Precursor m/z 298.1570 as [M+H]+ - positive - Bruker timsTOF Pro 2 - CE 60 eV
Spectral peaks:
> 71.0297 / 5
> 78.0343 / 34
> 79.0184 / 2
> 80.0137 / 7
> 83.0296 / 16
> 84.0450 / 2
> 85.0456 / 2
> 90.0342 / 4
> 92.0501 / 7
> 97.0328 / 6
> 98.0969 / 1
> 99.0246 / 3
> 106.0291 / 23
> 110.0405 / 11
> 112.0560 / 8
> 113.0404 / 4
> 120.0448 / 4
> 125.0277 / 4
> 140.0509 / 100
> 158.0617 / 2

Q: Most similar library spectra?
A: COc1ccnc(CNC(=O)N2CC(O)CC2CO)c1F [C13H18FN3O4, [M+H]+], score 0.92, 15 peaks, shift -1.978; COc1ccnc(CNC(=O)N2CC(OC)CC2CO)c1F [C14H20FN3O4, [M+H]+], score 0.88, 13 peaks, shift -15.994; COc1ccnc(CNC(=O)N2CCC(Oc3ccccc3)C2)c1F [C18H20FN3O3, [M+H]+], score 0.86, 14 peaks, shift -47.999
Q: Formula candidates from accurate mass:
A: C14H20FN3O3 (+2.9 ppm), C8H21FN7O2P (+6.3 ppm), C14H23ClF3N (+8.8 ppm); 22 CHNOPSFCl formulas within 10 ppm
Q: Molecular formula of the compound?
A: C14H20FN3O3
Q: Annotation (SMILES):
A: COc1ccnc(CNC(=O)N2CCCOC(C)C2)c1F
Q: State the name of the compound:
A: N-[(3-fluoro-4-methoxypyridin-2-yl)methyl]-2-methyl-1,4-oxazepane-4-carboxamide
